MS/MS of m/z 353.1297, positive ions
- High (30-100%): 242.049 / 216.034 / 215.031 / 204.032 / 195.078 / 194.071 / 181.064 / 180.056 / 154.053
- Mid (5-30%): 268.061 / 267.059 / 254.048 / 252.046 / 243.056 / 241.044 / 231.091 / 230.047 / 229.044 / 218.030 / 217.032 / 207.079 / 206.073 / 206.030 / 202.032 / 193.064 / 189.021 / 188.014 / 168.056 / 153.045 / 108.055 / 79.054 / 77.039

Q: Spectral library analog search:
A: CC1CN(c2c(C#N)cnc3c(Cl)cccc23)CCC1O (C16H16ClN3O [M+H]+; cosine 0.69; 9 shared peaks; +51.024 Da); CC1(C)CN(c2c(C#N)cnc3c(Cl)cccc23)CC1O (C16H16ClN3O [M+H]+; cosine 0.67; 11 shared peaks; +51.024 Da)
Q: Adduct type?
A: [M+H]+
Q: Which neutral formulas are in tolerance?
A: C18H17ClN6 (+6.0 ppm), C12H22ClFN6OS (-6.9 ppm), C14H25ClF4OS (-7.5 ppm), C15H15F3N6O (-10.0 ppm); 88 CHNOPSFCl formulas within 10 ppm
Q: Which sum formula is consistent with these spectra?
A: C18H17ClN6
Q: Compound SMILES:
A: C1CC(Cn2cncn2)CN(c2c(C#N)cnc3c(Cl)cccc23)C1
Q: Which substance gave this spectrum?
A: 8-chloro-4-{3-[(1H-1,2,4-triazol-1-yl)methyl]piperidin-1-yl}quinoline-3-carbonitrile
Q: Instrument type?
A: Bruker timsTOF Pro 2
Q: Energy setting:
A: 60 eV
Q: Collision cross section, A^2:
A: 175.5
